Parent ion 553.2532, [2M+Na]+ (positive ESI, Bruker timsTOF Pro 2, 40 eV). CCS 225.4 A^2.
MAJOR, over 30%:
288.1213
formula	C14H19NO4
